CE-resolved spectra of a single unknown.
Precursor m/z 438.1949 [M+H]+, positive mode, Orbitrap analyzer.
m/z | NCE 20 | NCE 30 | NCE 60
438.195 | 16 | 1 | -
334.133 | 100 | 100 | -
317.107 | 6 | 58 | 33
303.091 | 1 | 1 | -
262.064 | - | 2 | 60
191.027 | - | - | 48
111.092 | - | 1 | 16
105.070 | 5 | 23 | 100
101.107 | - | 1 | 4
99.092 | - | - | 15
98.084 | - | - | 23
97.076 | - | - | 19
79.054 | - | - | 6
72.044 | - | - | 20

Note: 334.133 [C15H20N5O2S+] is the top peak at low CE, replaced by 105.070 [C8H9+] once the energy is high.
fragments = 334.133 C15H20N5O2S+, 317.107 C15H17N4O2S+, 262.064 C12H12N3O2S+, 191.027 C9H7N2OS+, 111.092 C6H11N2+, 105.070 C8H9+, 99.092 C5H11N2+, 98.084 C5H10N2+
formula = C23H27N5O2S
smiles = CC(NC(=O)Cn1nc(C(=O)N2CCN(C)CC2)cc1-c1cccs1)c1ccccc1
